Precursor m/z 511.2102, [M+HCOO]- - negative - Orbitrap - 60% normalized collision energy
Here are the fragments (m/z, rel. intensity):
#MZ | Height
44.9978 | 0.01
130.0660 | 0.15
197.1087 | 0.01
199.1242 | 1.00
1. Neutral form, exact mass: 466.2117
2. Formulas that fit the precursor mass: C27H26N6O2 (+0.6 ppm), C20H32F2N2O8 (-1.4 ppm), C19H36ClF4N2O2P (-4.1 ppm), C22H34F4N2S2 (+4.4 ppm), C14H30F4N8O3S (+4.8 ppm); 109 CHNOPSFCl formulas within 5 ppm
3. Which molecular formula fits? C27H26N6O2
4. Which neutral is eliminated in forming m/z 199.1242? C15H12N4O4
5. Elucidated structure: C1CC(c2cc3ccccc3[nH]2)CN(C(=O)Nc2cccc(Cn3nc4ccccn4c3=O)c2)C1
